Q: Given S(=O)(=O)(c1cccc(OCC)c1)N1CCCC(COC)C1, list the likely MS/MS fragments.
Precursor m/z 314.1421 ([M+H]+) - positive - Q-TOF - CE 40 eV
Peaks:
S above 30% of base peak: 121.0653 | M 5-30%: 77.0393,91.0549,96.0815,114.0919,185.0272 | W below 5%: 82.0657,84.0817,93.0708,103.0547,139.0760,228.0696
CCS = 169.6
